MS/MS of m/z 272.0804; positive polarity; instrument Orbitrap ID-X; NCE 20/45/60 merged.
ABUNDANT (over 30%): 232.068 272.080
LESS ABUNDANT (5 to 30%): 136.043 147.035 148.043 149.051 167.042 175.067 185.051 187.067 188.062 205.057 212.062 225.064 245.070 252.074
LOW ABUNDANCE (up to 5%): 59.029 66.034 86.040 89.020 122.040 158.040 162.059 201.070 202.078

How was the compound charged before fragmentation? [M+H]+. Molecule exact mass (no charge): 271.0733. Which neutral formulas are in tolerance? C10H6FN9 (+0.4 ppm), C12H9F4N3 (-0.5 ppm), C9H13N5O3S (-2.9 ppm), C9H16ClF2N3S (+3.6 ppm), C7H7F2N9O (-3.8 ppm); 14 CHNOPSFCl formulas within 5 ppm. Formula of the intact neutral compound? C12H9F4N3. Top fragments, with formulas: 232.068 C12H8F2N3+, 212.062 C12H7FN3+, 175.067 C10H8FN2+. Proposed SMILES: Fc1ccc2ncnc(NC3CC3C(F)(F)F)c2c1.
